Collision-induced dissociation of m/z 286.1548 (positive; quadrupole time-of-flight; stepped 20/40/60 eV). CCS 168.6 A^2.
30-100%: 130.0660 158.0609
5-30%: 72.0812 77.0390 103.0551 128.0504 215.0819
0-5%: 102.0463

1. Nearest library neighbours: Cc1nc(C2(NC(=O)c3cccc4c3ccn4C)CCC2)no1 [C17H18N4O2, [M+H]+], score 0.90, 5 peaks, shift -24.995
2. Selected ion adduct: [M+H]+
3. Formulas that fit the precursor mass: C16H19N3O2 (-0.7 ppm), C11H22F3N3S (-4.0 ppm), C10H25Cl2N5 (-4.1 ppm), C9H24FN5S2 (+6.3 ppm), C10H21F2N3O4 (-8.7 ppm); 22 CHNOPSFCl formulas within 10 ppm
4. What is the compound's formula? C16H19N3O2
5. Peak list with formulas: 215.0819 C12H11N2O2+; 158.0609 C10H8NO+; 130.0660 C9H8N+; 77.0390 C6H5+; 72.0812 C4H10N+
6. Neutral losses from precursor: C4H9N (pyrrolidine) to 215.0819
7. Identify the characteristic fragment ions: 77.0390 = phenyl
8. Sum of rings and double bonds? 9
9. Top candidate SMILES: Cn1ccc2c(C(=O)NCC(=O)N3CCCC3)cccc21
10. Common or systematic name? 1-methyl-N-[2-oxo-2-(pyrrolidin-1-yl)ethyl]-1H-indole-4-carboxamide
